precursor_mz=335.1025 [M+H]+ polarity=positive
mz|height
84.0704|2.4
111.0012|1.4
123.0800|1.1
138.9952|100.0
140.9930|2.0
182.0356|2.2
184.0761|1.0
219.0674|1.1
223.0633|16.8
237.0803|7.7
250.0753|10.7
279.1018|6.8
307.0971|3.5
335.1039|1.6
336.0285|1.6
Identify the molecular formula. C14H15ClN6O2. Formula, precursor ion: C14H16ClN6O2+. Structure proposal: O=C(Cn1cnnn1)N1CCN(C(=O)c2cccc(Cl)c2)CC1. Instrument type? Bruker timsTOF Pro 2. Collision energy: 20 eV. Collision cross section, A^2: 173.5.
